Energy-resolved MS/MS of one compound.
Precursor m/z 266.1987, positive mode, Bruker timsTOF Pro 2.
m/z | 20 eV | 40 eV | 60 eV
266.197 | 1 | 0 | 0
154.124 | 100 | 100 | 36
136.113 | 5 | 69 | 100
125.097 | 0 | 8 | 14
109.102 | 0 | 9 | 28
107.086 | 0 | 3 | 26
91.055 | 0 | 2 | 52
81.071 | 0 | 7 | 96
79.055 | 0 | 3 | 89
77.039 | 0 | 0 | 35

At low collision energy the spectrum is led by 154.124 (C9H16NO+); at high energy, 136.113 (C9H14N+) takes over.
Question: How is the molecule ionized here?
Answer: [M+H]+
Question: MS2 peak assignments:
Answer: 154.124 C9H16NO+; 136.113 C9H14N+; 125.097 C8H13O+; 109.102 C8H13+; 107.086 C8H11+; 91.055 C7H7+; 81.071 C6H9+; 79.055 C6H7+
Question: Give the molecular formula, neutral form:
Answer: C13H23N5O
Question: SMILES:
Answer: CC(C)n1nnnc1CN1CCC(O)C12CCCC2
